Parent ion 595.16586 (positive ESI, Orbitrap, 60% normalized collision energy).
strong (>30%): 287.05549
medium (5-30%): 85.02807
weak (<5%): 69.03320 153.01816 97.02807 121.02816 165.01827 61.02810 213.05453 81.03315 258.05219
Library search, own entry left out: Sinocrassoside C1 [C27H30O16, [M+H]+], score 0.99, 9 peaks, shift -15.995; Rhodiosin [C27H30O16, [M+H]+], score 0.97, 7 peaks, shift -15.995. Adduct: [M+H]+. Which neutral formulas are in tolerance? C25H23F5N8O2S (+0.2 ppm), C27H30O15 (+0.2 ppm), C18H35ClF3N2O12P (+3.0 ppm), C34H30ClF3O2S (-3.6 ppm); 448 CHNOPSFCl formulas within 5 ppm. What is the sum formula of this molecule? C27H30O15. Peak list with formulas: 287.05549 C15H11O6+; 85.02807 C4H5O2+. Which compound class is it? Flavonoid glycosides. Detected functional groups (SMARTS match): phenol; alcohol; glycoside; benzene ring. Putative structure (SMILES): CC1OC(Oc2cc(O)c3c(=O)c(OC4OC(CO)C(O)C(O)C4O)c(-c4ccc(O)cc4)oc3c2)C(O)C(O)C1O.
